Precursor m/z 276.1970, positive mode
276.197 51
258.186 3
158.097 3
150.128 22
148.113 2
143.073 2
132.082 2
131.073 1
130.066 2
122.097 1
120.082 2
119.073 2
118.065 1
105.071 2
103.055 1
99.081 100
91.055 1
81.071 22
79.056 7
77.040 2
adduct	[M+H]+
candidate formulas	C10H25N7S (+1.8 ppm), C17H25NO2 (+4.3 ppm), C12H26ClN5 (+7.4 ppm), C14H29NO2S (-7.9 ppm), C12H23F2N5 (-8.8 ppm); 7 CHNOPSFCl formulas within 10 ppm
formula	C17H25NO2
diagnostic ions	77.040 = phenyl
smiles	CCc1cccc(CC)c1NC(=O)C1CC(C)CCO1
name	(2S,4S)-N-(2,6-diethylphenyl)-4-methyloxane-2-carboxamide
instrument	Bruker timsTOF Pro 2
collision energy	stepped 20/40/60 eV
